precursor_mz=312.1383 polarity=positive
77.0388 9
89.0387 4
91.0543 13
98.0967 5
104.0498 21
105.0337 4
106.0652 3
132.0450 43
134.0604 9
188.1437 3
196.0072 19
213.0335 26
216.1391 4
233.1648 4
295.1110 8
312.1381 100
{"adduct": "[M+H]+", "candidate_formulas": "C14H18F5NO (+0.5 ppm), C11H22FN3O4S (-1.5 ppm), C14H21N3O3S (+2.1 ppm), C11H20ClF2N5O (-4.6 ppm), C16H19F2NO3 (-7.3 ppm); 34 CHNOPSFCl formulas within 10 ppm", "formula": "C14H21N3O3S", "precursor_ion": "C14H22N3O3S+", "fragments": "213.0335 C8H9N2O3S+; 196.0072 C8H6NO3S+; 132.0450 C8H6NO+; 104.0498 C7H6N+; 91.0543 C7H7+", "groups": "amide; sulfonamide; benzene ring; piperidine", "smiles": "CC1CCCCN1C(=O)c1ccc(CNS(N)(=O)=O)cc1", "name": "N-{[4-(2-methylpiperidine-1-carbonyl)phenyl]methyl}aminosulfonamide", "instrument": "Bruker timsTOF Pro 2", "collision_energy": "stepped 20/40/60 eV", "ccs": "175.3"}
